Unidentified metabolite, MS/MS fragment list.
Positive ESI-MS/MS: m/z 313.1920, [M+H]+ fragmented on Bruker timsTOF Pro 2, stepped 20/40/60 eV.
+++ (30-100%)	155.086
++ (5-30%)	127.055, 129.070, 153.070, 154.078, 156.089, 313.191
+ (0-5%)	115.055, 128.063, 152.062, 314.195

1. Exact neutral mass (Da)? 312.1838
2. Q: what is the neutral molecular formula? C19H24N2O2
3. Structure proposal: Cc1ccc2ccccc2c1CN1CCCC(O)(CC(N)=O)C1
